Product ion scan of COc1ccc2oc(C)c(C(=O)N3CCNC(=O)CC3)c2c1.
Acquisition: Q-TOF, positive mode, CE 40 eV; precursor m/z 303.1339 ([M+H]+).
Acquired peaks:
m/e,RelativeIntensity
103.054,0.05
133.065,0.08
161.058,0.10
174.030,0.07
175.037,0.10
189.055,1.00
